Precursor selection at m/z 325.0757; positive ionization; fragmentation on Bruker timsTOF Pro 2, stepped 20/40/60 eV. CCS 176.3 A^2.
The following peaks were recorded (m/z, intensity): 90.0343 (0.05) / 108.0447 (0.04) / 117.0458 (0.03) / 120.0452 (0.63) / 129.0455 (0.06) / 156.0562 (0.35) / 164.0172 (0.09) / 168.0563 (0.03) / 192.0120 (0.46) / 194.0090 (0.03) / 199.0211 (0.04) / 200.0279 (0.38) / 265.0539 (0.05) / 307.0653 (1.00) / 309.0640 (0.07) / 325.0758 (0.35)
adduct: [M+H]+
formula: C16H12N4O2S
smiles: Cc1ccc(-c2nc(C(=O)Nc3cccc4cn[nH]c34)cs2)o1
